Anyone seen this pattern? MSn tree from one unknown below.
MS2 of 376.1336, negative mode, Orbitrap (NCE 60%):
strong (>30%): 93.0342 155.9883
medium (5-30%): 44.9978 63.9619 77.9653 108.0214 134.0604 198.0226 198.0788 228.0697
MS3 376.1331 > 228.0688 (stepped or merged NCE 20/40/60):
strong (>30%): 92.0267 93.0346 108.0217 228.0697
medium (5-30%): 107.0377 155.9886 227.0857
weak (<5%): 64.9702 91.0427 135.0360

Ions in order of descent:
C18H22N3O4S- -(C8H8N2O)-> C10H14NO3S-
Adduct: [M-H]-
Formula: C18H23N3O4S
Smiles: CCC(C)NS(=O)(=O)c1ccc(OCC(=O)NCc2ccncc2)cc1
